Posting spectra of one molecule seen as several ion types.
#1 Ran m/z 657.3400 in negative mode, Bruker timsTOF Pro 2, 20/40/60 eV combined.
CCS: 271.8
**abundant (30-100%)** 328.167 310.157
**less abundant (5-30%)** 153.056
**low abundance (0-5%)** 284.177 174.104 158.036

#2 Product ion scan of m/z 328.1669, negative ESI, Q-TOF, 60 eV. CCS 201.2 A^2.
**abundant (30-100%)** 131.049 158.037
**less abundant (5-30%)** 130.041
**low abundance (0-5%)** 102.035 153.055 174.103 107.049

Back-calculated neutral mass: 329.1736 from 657.3400 as [2M-H]-, 329.1742 from 328.1669 as [M-H]-.
1. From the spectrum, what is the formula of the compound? C18H23N3O3
2. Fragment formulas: from the [M-H]- precursor, 158.037 C8H4N3O-; 130.041 C7H4N3-; 102.035 C7H4N-
3. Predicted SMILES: C(=O)(O)C1CCC(C(=O)Nc2ccc3nn(C(C)C)cc3c2)CC1
4. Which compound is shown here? (1r,4r)-4-{[2-(propan-2-yl)-2H-indazol-5-yl]carbamoyl}cyclohexane-1-carboxylic acid
